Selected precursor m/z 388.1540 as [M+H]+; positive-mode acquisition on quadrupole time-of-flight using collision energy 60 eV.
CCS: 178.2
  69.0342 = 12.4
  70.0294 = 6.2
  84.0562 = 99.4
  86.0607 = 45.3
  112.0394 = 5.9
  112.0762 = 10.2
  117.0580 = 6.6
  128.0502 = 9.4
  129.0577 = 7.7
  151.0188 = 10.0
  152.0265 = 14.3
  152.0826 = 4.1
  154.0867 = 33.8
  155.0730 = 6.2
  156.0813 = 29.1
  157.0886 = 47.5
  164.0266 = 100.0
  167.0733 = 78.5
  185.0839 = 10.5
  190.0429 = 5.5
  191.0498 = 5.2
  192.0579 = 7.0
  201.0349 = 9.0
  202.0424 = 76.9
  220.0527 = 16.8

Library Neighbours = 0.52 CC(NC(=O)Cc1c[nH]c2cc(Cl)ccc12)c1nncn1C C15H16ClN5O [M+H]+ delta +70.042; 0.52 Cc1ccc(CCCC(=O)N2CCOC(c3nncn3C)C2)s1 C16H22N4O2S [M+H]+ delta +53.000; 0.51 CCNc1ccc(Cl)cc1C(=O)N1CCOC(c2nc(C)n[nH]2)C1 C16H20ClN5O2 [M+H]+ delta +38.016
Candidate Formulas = C19H22ClN5O2 (+1.3 ppm), C13H23F6NO5 (-3.4 ppm), C10H26N7O5PS (+3.5 ppm), C13H22F4N5O2P (+5.2 ppm); 99 CHNOPSFCl formulas within 10 ppm
Formula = C19H22ClN5O2
Fragments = 220.0527 C12H11ClNO+; 202.0424 C12H9ClN+; 167.0733 C12H9N+; 164.0266 C9H7ClN+; 157.0886 C11H11N+; 154.0867 C8H12NO2+; 86.0607 C4H8NO+; 84.0562 C3H6N3+
Smiles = Cn1ncnc1C1COCCN1C(=O)CCCn1ccc2cc(Cl)ccc21
